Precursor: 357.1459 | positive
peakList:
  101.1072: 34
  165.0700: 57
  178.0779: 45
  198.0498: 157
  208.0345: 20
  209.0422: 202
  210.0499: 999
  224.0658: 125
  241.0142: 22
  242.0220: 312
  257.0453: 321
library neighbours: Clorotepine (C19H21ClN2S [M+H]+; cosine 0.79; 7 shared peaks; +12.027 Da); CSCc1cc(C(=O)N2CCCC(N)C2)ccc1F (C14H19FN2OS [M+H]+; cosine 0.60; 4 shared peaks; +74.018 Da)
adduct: [M+H]+
formula: C20H24N2S2
precursor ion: C20H25N2S2+
fragments: 257.0453 C15H13S2+; 242.0220 C14H10S2+; 224.0658 C15H12S+; 210.0499 C14H10S+; 209.0422 C14H9S+; 198.0498 C13H10S+; 101.1072 C5H13N2+
class: Organoheterocyclic compounds > Benzothiepins > Dibenzothiepins
groups: tertiary amine; thioether; benzene ring; piperazine
name: methiothepin
smiles: CSc1ccc2c(c1)C(N1CCN(C)CC1)Cc1ccccc1S2
instrument: Orbitrap ID-X
collision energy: 60% (normalized)
